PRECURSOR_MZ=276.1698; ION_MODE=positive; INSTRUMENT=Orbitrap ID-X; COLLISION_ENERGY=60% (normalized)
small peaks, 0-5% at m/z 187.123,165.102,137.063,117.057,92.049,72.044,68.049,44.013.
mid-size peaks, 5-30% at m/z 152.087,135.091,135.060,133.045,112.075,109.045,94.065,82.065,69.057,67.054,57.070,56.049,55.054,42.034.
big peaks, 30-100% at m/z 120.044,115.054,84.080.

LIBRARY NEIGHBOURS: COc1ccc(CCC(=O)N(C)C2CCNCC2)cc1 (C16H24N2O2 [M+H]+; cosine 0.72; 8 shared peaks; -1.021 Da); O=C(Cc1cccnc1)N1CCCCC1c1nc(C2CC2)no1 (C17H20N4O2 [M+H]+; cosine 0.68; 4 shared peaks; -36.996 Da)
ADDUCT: [M+H]+
NEUTRAL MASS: 275.1634
CANDIDATE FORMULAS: C10H22ClN7 (0.0 ppm), C10H21F4N3O (+1.6 ppm), C8H18FN9O (+2.5 ppm), C15H21N3O2 (-3.1 ppm)
FORMULA: C15H21N3O2
FRAGMENTS: 120.044 C7H6NO+; 84.080 C5H10N+; 67.054 C5H7+; 56.049 C3H6N+; 55.054 C4H7+
DIAGNOSTIC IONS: 57.070 = butyl cation
RDBE: 7
GROUPS: amide, secondary amine, benzene ring, pyrrolidine
SMILES: CCNC(=O)c1ccc(NC(=O)C2(C)CCNC2)cc1
